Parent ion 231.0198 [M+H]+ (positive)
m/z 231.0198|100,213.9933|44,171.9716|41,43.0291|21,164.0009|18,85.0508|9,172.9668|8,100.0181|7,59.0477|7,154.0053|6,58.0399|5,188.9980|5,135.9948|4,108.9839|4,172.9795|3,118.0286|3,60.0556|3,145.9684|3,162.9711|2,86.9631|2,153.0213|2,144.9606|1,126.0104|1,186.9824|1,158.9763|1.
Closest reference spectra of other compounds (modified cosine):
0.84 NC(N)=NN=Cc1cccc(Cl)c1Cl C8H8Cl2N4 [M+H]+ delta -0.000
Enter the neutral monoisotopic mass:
230.0126
Based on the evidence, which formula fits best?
C8H8Cl2N4
The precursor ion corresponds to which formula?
C8H9Cl2N4+
Fragmentation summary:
213.9933 C8H6Cl2N3+; 171.9716 C7H4Cl2N+; 135.9948 C7H3ClN+; 100.0181 C7H2N+; 85.0508 C2H5N4+; 59.0477 CH5N3+; 58.0399 CH4N3+; 43.0291 CH3N2+
Which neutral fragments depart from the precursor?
H3N (ammonia) to 213.9933
Which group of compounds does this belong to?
Benzenoids > Benzene and substituted derivatives > Halobenzenes
Any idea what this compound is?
guanabenz
Q: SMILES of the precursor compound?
NC(N)=NN=Cc1c(Cl)cccc1Cl
MS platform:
Orbitrap ID-X
Energy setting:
NCE 20/30/60 merged
